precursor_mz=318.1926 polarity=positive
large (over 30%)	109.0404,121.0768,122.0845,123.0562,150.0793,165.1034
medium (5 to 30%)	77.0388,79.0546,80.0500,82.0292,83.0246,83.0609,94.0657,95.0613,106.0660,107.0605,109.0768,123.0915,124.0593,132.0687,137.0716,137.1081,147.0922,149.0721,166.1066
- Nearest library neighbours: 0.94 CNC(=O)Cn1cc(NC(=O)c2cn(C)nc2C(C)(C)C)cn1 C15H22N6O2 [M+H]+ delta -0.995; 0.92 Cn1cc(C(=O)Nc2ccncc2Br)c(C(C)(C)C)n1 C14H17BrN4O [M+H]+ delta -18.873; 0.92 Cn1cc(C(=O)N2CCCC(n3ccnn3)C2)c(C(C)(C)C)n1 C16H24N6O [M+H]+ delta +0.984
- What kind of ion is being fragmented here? [M+H]+
- Formula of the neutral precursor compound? C16H23N5O2
- Identity: 5-[1-(3-tert-butyl-1-methyl-1H-pyrazole-4-carbonyl)pyrrolidin-3-yl]-3-methyl-1,2,4-oxadiazole
- Best-matching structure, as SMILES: Cc1noc(C2CCN(C(=O)c3cn(C)nc3C(C)(C)C)C2)n1
- Instrument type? Bruker timsTOF Pro 2
- Which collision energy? 60 eV
- Collision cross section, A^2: 178.8
